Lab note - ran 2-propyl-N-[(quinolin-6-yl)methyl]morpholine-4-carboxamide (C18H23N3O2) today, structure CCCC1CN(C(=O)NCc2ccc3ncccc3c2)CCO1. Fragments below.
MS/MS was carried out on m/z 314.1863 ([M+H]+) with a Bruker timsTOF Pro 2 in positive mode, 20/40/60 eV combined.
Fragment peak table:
185.072 [100][C11H9N2O+] 314.187 [45][C18H24N3O2+] 143.073 [43][C10H9N+] 142.065 [5][C10H8N+]
CCS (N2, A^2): 187.8
